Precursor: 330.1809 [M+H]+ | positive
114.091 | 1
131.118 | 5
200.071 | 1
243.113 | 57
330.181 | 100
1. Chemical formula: C18H23N3O3
2. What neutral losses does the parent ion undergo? C4H9NO (morpholine) to 243.113
3. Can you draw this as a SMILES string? Cc1ccc(-c2cc(CC(=O)NCCN3CCOCC3)no2)cc1
4. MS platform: Orbitrap ID-X
5. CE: NCE 20%
